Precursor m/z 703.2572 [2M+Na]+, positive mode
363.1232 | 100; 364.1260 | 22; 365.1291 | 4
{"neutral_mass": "340.1336", "formula": "C18H17FN4O2", "fragments": "363.1232 C18H17FN4NaO2+", "instrument": "Bruker timsTOF Pro 2", "collision_energy": "40 eV", "ccs": "246.9"}
